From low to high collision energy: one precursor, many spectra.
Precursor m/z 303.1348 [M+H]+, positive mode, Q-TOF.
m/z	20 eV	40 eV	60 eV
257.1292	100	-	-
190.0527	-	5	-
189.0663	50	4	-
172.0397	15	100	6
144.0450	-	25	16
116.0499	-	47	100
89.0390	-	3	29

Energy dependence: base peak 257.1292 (C15H17N2O2+) at low CE -> 116.0499 (C8H6N+) at high CE.
Assign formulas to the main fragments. 257.1292 C15H17N2O2+, 189.0663 C10H9N2O2+, 172.0397 C10H6NO2+, 144.0450 C9H6NO+, 116.0499 C8H6N+
Top-ranked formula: C16H18N2O4
Structure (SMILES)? CC(C)(C)C(NC(=O)c1coc(-c2ccccc2)n1)C(=O)O
